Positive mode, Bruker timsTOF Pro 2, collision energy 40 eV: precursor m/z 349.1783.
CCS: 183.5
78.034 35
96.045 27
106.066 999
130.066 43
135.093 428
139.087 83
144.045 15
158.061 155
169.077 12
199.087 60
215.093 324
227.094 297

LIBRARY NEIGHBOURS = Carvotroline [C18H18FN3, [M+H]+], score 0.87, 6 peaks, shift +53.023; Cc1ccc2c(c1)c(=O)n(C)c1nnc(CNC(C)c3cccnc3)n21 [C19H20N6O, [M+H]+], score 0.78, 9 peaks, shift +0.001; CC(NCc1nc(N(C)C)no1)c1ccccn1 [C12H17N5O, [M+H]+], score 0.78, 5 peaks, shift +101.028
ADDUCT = [M+H]+
FORMULA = C19H20N6O
PRECURSOR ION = C19H21N6O+
FRAGMENTS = 215.093 C11H11N4O+, 135.093 C8H11N2+, 106.066 C7H8N+
RDBE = 13
GROUPS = secondary amine, benzene ring, pyridine, pyrimidine
SMILES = O=c1c2cc(C)ccc2n2c(CNC(C)c3ccccn3)nnc2n1C
